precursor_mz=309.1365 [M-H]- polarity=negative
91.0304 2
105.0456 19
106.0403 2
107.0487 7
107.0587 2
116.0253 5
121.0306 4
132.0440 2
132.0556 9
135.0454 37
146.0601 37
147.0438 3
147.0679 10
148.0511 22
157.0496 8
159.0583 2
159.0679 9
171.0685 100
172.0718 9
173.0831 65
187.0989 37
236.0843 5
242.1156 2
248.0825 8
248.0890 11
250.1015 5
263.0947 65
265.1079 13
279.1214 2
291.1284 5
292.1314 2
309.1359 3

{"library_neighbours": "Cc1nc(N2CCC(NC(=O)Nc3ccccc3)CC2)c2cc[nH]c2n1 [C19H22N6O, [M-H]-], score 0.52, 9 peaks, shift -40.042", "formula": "C17H18N4O2", "smiles": "Cc1nc(N2CCOC(c3cccc(O)c3)C2)c2cc[nH]c2n1", "instrument": "Bruker timsTOF Pro 2", "collision_energy": "40 eV", "ccs": "168.2"}
